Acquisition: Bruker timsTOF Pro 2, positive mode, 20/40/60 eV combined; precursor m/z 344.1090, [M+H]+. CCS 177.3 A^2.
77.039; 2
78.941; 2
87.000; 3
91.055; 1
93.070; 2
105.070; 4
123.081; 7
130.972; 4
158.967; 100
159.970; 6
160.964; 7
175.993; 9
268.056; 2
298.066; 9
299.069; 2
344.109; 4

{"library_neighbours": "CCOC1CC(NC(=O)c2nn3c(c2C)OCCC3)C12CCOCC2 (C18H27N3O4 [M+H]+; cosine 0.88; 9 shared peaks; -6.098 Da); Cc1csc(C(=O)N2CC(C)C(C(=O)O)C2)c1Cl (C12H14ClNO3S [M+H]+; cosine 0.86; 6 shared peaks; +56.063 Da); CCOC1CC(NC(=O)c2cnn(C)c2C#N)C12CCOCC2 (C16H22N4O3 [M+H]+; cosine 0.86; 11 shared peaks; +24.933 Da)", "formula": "C16H22ClNO3S", "rdbe": "6", "name": "3-chloro-N-{3-ethoxy-7-oxaspiro[3.5]nonan-1-yl}-4-methylthiophene-2-carboxamide", "smiles": "CCOC1CC(NC(=O)c2scc(C)c2Cl)C12CCOCC2"}
